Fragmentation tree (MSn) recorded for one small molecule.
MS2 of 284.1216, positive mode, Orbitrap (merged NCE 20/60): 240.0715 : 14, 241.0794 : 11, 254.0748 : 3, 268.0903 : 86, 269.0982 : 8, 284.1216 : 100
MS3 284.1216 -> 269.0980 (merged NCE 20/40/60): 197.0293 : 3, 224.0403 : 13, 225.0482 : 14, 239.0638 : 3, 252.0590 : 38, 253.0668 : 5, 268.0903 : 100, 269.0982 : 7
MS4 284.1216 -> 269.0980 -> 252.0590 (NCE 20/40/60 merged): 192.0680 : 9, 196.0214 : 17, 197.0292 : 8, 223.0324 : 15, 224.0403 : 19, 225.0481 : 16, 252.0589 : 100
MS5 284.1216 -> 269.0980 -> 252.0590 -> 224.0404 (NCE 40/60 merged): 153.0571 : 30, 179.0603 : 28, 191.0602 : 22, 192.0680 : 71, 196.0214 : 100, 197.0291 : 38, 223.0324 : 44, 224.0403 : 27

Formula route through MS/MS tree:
C16H18N3S+ -(CH3)-> C15H15N3S+ -(CH5)-> C14H10N3S+ -(CH2N)-> C13H8N2S+
Which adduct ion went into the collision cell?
[M]+
Top-ranked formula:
C16H18N3S+
Please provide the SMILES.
CN(C)c1ccc2nc3ccc(=[N+](C)C)cc-3sc2c1
